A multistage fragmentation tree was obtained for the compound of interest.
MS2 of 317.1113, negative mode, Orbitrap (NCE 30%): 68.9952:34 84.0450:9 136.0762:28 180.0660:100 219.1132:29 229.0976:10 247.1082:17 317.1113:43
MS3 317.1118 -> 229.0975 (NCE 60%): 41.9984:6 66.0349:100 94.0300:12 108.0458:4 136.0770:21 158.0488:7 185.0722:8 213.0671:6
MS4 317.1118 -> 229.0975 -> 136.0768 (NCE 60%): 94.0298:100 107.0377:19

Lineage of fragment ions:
C14H16F3N2O3- -(CH3F3O)-> C13H13N2O2- -(C5H3NO)-> C8H10NO-
ADDUCT: [M-H]-
FORMULA: C14H17F3N2O3
SMILES: c1cc(C(=O)N2CCOC(C(F)(F)F)C2)c(=O)[nH]c1C(C)C
